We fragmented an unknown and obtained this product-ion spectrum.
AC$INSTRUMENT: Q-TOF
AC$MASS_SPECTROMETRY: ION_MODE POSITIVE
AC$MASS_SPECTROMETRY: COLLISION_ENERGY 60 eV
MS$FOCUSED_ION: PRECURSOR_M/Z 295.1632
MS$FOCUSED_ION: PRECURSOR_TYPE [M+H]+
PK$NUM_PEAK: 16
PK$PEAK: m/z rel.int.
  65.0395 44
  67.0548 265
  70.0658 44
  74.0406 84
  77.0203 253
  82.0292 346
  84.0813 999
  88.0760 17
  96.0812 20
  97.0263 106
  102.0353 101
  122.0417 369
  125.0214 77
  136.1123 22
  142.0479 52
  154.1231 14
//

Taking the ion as [M+H]+, the neutral mass is 295.1632 - 1.0073 = 294.1559 Da.
Against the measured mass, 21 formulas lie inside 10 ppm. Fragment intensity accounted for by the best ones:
C13H21F3N2O2 +1.4 ppm, 100%
C16H20F2N2O +5.3 ppm, 96%
C13H24F2N2OS -6.2 ppm, 92%
m/z 97.0263 cannot arise from C16H20F2N2O, but from C13H21F3N2O2 it is readily C3H4F3+.
Most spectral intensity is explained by C13H21F3N2O2; it sits at +1.4 ppm with RDBE 3.
Main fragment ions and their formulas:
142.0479 C4H7F3NO+, loss of C9H15NO
125.0214 C4H4F3O+, loss of C9H18N2O
122.0417 C4H6F2NO+, loss of C9H16FNO
102.0353 C4H5FNO+, loss of C9H17F2NO
97.0263 C3H4F3+, loss of C10H18N2O2
84.0813 C5H10N+, loss of C8H12F3NO2
82.0292 C4H4NO+, loss of C9H18F3NO
77.0203 C3H3F2+, loss of C10H19FN2O2
67.0548 C5H7+, loss of C8H15F3N2O2
Assign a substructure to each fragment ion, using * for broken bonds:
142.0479 *NC(=O)CCC(F)(F)F
125.0214 *C(=O)CCC(F)(F)F
97.0263 *CCC(F)(F)F
84.0813 *NC1CCCC1*
The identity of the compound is O=C(CCC(F)(F)F)NC1CCCC1N1CCC(O)C1, formula C13H21F3N2O2.
